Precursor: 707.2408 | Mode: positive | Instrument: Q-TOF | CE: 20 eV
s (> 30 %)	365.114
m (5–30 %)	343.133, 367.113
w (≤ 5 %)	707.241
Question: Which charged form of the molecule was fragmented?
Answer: [2M+Na]+
Question: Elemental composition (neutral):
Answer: C15H22N2O5S
